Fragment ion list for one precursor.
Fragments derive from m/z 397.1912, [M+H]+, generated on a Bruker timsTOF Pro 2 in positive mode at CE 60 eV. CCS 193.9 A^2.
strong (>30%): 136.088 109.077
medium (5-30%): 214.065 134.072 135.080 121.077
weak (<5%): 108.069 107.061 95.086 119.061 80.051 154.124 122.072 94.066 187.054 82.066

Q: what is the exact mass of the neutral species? 396.1831. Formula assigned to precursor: C18H29N4O4S+. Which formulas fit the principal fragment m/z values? 136.088 C7H10N3+, 134.072 C7H8N3+, 109.077 C6H9N2+. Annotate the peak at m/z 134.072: C7H8N3+. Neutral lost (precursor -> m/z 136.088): C11H19NO4S. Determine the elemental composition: C18H28N4O4S. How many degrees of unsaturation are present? 7. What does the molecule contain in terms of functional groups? amide; sulfonamide; pyrazole. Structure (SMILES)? Cn1ncc2c1CCN(S(C)(=O)=O)C2C(=O)N1CCOCC2(CCCC2)C1.
